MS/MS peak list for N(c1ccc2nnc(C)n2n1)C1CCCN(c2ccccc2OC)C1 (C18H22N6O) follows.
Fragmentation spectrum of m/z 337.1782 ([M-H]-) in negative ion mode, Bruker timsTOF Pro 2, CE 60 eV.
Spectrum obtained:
strong:
133.0522, 148.0633
medium:
106.0419
weak:
91.0311, 105.0334, 117.0451, 145.0641
Collision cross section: 185.3
